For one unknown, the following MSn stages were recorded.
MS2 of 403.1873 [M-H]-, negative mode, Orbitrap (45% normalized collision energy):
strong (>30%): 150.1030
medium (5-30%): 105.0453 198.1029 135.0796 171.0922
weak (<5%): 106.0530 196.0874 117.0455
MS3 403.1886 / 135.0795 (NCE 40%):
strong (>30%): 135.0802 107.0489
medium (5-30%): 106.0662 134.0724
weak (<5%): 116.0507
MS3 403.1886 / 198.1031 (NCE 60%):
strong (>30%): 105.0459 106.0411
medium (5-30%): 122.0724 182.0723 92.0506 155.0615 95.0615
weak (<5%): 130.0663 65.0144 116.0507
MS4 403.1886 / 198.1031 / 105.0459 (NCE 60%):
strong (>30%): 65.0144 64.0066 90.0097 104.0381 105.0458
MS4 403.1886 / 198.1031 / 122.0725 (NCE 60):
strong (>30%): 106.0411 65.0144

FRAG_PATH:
C22H23N6O2-, minus C15H14N3O2 gives C7H9N3-
C22H23N6O2-, minus C10H11N3O2 gives C12H12N3-, minus C6H7N gives C6H5N2-
C22H23N6O2-, minus C10H11N3O2 gives C12H12N3-, minus C6H4 gives C6H8N3-
Formula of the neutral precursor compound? C22H24N6O2. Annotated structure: Cn1nc2c(c1NC(=O)C(=O)N1CCc3c(cnn3-c3ccccc3)C1)CCCC2.
